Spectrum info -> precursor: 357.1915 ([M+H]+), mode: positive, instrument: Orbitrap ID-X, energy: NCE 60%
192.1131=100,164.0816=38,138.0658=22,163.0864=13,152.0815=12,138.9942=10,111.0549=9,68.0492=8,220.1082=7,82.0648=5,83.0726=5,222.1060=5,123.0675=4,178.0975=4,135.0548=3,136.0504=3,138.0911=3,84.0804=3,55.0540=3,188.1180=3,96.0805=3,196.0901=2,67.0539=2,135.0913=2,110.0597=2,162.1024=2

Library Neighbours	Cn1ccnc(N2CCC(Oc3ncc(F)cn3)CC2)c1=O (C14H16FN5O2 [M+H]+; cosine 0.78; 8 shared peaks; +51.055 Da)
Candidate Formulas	C19H24N4O3 (-1.7 ppm), C14H24F4N4O2 (+1.9 ppm), C16H30F2O4S (+2.6 ppm); 27 CHNOPSFCl formulas within 5 ppm
Formula	C19H24N4O3
Groups	amide; methoxy; benzene ring; piperidine
Smiles	COc1ccc(C)cc1NC(=O)C1CCCN(c2ccc(=O)n(C)n2)C1
